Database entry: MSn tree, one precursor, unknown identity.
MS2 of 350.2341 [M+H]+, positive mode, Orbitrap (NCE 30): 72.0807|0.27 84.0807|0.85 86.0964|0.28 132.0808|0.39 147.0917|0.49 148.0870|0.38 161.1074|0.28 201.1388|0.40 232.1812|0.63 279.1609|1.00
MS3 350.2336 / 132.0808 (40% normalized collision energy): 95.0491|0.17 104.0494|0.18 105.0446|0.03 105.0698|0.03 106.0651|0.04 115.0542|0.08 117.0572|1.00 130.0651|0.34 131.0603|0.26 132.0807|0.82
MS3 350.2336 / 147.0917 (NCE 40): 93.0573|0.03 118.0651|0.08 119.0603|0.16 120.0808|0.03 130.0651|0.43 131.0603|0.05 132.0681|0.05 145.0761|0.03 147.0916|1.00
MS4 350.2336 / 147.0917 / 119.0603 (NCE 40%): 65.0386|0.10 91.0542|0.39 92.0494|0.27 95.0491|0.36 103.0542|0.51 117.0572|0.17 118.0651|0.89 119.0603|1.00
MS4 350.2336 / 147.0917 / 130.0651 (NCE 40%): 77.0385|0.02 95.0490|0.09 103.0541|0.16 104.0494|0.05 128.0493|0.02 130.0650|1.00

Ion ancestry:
C21H28N5+, minus C12H18N4 gives C9H10N+
C21H28N5+, minus C12H17N3 gives C9H11N2+, minus C2H4 gives C7H7N2+
C21H28N5+, minus C12H17N3 gives C9H11N2+, minus H3N gives C9H8N+
1. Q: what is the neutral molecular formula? C21H27N5
2. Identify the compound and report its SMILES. c12cccnc1C(N(CCCCN)Cc1nc3ccccc3[nH]1)CCC2
